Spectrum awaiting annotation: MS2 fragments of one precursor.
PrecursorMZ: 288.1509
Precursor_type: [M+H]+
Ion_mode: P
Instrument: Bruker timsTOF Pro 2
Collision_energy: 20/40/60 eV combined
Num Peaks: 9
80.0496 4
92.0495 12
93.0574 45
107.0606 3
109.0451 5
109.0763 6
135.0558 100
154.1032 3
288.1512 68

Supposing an [M+H]+ ion, M works out to 288.1509 - 1.0073 = 287.1436 Da.
17 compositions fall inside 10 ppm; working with C16H18FN3O (+0.8 ppm; RDBE 9).
Interpretation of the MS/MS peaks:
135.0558 C7H7N2O+, loss of C9H12FN
109.0763 C6H9N2+, loss of C10H10FNO
109.0451 C7H6F+, loss of C9H13N3O; fluorobenzyl
107.0606 C6H7N2+, loss of C10H12FNO
93.0574 C6H7N+, loss of C10H12FN2O
92.0495 C6H6N+, loss of C10H13FN2O
80.0496 C5H6N+, loss of C11H13FN2O
Annotation: O=C(NCCCc1cccc(F)c1)NCc1cccnc1, C16H18FN3O
